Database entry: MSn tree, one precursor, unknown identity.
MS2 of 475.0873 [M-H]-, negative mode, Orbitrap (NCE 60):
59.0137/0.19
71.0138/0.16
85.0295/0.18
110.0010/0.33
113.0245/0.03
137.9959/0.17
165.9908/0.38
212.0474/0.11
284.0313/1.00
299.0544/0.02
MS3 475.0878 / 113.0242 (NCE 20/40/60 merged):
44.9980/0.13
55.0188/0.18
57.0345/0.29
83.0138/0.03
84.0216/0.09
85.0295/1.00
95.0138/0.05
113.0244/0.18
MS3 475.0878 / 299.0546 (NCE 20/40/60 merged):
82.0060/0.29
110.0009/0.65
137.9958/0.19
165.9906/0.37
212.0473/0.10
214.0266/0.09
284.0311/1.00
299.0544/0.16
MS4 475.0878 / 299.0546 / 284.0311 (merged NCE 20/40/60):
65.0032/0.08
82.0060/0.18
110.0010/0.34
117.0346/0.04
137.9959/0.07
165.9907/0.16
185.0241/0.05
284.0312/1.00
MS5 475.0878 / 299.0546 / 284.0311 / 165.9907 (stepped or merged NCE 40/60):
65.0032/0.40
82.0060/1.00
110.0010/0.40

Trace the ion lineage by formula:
C22H19O12-, minus C17H14O9 gives C5H5O3-
C22H19O12-, minus C6H8O6 gives C16H11O6-, minus CH3 gives C15H8O6-
1. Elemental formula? C22H20O12
2. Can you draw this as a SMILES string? COc1c(OC2OC(C(=O)O)C(O)C(O)C2O)cc2oc(-c3ccccc3O)cc(=O)c2c1O
